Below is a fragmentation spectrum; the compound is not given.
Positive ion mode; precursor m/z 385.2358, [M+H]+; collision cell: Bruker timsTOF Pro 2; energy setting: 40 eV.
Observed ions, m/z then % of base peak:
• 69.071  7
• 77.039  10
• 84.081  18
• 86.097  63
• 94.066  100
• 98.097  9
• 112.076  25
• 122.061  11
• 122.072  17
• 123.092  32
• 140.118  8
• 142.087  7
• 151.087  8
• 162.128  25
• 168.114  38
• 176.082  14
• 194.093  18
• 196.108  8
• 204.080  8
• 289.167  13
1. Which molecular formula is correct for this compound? C20H28N6O2
2. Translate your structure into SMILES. C1CCCCN1C(=O)Cc1noc(C2CCc3nnn(C4CCCC4)c3C2)n1
